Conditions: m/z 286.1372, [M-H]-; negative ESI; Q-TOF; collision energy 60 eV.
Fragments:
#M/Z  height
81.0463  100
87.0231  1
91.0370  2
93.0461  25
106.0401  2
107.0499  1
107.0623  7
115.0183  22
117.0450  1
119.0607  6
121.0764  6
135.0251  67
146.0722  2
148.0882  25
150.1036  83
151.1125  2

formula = C16H18FN3O
smiles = O=C(Cc1cccc(F)c1)N1CCCC(c2ccn[nH]2)C1
